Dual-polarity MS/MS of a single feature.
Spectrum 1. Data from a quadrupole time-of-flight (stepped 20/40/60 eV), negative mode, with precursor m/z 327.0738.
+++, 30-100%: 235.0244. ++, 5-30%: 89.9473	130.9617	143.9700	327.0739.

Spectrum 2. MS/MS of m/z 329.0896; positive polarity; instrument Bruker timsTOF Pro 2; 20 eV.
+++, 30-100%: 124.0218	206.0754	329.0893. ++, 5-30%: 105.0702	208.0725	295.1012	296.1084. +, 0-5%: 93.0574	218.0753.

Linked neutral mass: 328.0811 from 327.0738 as [M-H]-; 328.0823 from 329.0896 as [M+H]+
- Based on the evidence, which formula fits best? C16H16N4S2
- Which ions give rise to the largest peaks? from the [M+H]+ precursor, 206.0754 C10H12N3S+, 124.0218 C6H6NS+, 105.0702 C8H9+
- Output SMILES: c1ccc(CCNc2nnc(SCc3ccccn3)s2)cc1
